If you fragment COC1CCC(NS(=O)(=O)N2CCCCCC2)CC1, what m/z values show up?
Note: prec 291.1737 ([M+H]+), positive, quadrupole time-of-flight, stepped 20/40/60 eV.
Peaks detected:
79.0548 21 C6H7+
81.0705 100 C6H9+
98.0970 8 C6H12N+
109.0067 11 CH5N2O2S+
113.0962 16 C7H13O+
162.0589 25 C6H12NO2S+
179.0850 69 C6H15N2O2S+
291.1738 22 C13H27N2O3S+
